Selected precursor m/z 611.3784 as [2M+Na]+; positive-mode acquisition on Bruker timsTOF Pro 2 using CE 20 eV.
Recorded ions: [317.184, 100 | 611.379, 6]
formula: C16H26N2O3
fragments: 317.184 C16H26N2NaO3+
